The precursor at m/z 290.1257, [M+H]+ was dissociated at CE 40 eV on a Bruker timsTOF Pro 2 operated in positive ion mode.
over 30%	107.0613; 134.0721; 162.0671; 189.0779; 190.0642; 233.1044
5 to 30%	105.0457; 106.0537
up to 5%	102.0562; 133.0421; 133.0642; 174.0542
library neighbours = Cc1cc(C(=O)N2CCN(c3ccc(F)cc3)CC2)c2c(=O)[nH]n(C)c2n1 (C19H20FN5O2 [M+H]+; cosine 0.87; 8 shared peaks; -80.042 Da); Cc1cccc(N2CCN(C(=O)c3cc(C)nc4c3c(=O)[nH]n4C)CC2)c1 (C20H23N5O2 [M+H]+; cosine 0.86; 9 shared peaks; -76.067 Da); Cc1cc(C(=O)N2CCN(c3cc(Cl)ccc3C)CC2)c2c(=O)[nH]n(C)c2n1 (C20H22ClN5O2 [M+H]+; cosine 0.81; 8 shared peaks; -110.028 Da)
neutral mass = 289.1175
formula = C13H15N5O3
fragments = 233.1044 C11H13N4O2+; 190.0642 C9H8N3O2+; 189.0779 C9H9N4O+; 162.0671 C8H8N3O+; 134.0721 C7H8N3+; 133.0421 C7H5N2O+
smiles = Cc1cc(C(=O)N2CCNC(=O)C2)c2c(=O)[nH]n(C)c2n1
